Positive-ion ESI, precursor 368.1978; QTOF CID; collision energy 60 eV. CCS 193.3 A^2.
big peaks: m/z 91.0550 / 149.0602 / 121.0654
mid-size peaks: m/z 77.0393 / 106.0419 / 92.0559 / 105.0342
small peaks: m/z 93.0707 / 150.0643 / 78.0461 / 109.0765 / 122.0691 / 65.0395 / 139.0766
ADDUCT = [M+H]+
FORMULA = C21H25N3O3
GROUPS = amide; methoxy; benzene ring; pyridine; piperidine
SMILES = COc1cc(C(=O)N2CCCC(C(=O)Nc3ccc(C)cn3)C2)ccc1C
